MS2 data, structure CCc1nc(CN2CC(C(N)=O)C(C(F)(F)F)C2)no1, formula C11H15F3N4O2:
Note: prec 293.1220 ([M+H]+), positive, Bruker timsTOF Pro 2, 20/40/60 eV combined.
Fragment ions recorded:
98.0406: 4
109.0265: 3 (C4H4F3+)
137.0214: 5 (C5H4F3O+)
138.0529: 20 (C5H7F3N+)
150.0529: 5 (C6H7F3N+)
166.0478: 28 (C6H7F3NO+)
195.0747: 100 (C7H10F3N2O+)
293.1228: 3 (C11H16F3N4O2+)
